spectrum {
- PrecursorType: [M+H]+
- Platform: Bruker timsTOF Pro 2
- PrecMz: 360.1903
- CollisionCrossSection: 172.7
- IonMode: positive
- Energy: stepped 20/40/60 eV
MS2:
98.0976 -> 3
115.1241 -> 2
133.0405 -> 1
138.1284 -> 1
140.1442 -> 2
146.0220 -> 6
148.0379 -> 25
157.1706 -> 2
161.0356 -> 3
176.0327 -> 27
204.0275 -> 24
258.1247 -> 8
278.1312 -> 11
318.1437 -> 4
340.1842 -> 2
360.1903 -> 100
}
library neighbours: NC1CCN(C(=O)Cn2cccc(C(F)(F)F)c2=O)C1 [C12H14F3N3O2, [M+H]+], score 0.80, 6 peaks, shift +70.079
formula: C17H24F3N3O2
smiles: CC(C)N1CCCC(CNC(=O)Cn2cccc(C(F)(F)F)c2=O)C1
